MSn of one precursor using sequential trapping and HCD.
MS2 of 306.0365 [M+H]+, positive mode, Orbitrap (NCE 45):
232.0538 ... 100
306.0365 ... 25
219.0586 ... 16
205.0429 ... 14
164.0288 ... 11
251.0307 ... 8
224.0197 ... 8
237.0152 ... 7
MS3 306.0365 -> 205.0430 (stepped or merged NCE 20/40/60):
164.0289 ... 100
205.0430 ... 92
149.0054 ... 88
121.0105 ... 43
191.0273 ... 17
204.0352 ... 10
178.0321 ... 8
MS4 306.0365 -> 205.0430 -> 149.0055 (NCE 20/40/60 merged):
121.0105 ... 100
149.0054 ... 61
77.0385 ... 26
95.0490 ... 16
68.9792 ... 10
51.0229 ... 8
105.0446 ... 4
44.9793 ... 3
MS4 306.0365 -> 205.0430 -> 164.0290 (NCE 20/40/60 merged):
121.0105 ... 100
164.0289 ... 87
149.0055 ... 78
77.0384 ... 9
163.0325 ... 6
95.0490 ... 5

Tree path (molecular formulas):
C13H12N3O2S2+ -(C3H3NOS)-> C10H9N2OS+ -(C2H4N2)-> C8H5OS+
C13H12N3O2S2+ -(C3H3NOS)-> C10H9N2OS+ -(CHN2)-> C9H8OS+
Which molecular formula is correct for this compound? C13H11N3O2S2
Proposed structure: COc1ccc(-c2csc(N3C(=O)CNC3=S)n2)cc1
